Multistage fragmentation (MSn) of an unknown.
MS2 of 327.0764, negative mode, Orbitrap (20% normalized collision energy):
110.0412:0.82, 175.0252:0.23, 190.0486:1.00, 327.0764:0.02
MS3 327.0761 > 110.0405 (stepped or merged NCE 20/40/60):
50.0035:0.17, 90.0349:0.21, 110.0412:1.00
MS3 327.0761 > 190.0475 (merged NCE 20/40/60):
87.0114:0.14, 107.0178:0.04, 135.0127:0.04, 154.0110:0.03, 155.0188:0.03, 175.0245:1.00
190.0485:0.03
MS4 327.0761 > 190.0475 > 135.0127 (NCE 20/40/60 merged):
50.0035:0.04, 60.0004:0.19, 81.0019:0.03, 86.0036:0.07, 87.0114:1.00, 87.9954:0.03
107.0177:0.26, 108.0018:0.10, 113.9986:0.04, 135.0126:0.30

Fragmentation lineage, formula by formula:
C15H11F4N2O2- -(C9H6F3NO2)-> C6H5FN-
1. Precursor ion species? [M-H]-
2. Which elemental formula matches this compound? C15H12F4N2O2
3. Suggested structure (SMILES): COc1ccc(C(F)(F)F)cc1NC(=O)Nc1ccccc1F
